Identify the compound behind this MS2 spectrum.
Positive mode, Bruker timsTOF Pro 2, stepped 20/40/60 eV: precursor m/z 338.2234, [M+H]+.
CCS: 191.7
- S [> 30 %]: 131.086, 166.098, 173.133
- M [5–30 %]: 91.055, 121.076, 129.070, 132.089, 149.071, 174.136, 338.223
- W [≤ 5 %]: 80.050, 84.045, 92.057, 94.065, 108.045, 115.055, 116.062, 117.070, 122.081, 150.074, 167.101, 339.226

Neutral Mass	337.2154
Fragments	173.133 C13H17+; 166.098 C8H12N3O+; 131.086 C10H11+
Diagnostic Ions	91.055 = benzyl/tropylium
Formula	C21H27N3O
Groups	amide; benzene ring; pyrazole
Smiles	CC(C)c1ccc2c(c1)C(NC(=O)C1CC1c1cnn(C)c1)CCC2
